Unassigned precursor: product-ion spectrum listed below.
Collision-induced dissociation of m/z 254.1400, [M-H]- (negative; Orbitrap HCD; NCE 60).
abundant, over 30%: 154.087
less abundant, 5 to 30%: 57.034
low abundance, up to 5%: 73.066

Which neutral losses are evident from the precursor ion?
C5H8O2 (a Boc group, as isobutene + CO2) to 154.087
Which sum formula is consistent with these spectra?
C13H21NO4
Predicted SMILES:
CC(C)(C)OC(=O)N1C2CCC1CC(C(=O)O)C2
